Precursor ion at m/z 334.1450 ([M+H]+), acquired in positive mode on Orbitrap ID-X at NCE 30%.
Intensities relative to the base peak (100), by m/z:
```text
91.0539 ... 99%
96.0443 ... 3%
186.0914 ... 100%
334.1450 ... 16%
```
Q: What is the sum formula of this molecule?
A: C21H19NO3
Q: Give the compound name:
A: 6-(1,3-benzodioxol-4-yl)-8-benzyl-8-azabicyclo[3.2.1]oct-3-en-2-one
Q: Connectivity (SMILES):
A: O=C1C=CC2C(c3cccc4c3OCO4)CC1N2Cc1ccccc1
